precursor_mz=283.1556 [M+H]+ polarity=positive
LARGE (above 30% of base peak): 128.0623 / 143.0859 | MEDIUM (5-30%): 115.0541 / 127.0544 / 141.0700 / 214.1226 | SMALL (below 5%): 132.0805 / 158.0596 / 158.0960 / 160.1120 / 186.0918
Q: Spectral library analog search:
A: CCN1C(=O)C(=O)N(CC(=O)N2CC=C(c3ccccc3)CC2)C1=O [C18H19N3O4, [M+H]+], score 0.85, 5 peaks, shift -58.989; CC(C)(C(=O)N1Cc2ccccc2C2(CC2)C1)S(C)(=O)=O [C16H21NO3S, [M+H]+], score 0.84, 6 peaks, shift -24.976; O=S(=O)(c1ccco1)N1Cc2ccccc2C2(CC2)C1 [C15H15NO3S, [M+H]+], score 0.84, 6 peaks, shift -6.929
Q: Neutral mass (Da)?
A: 282.1481
Q: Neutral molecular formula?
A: C16H18N4O
Q: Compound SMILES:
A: O=C(CCn1cncn1)N1Cc2ccccc2C2(CC2)C1
Q: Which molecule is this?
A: 1-{2',3'-dihydro-1'H-spiro[cyclopropane-1,4'-isoquinolin]-2'-yl}-3-(1H-1,2,4-triazol-1-yl)propan-1-one
Q: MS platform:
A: Bruker timsTOF Pro 2
Q: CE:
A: 40 eV
Q: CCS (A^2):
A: 170.6
